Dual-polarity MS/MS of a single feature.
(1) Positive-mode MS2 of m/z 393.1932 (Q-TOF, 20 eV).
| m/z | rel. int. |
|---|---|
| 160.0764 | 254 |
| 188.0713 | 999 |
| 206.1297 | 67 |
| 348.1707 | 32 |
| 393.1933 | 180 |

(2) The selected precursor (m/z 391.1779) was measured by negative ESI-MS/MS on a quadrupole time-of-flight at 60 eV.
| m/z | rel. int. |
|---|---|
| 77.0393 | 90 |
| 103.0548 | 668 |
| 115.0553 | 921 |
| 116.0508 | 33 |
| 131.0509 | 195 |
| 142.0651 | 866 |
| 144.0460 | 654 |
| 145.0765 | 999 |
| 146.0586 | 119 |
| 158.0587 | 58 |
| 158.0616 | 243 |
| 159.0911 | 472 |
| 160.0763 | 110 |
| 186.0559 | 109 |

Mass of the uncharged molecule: 392.1859 from 393.1932 as [M+H]+; 392.1852 from 391.1779 as [M-H]-.
{"formula": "C22H24N4O3", "fragments": "from the [M-H]- precursor, 145.0765 C9H9N2-, 144.0460 C9H6NO-, 142.0651 C10H8N-, 115.0553 C9H7-, 103.0548 C8H7-", "smiles": "NC(=O)CN1CCc2ccc(NC(=O)CN3CCc4ccccc4C3=O)cc2C1"}
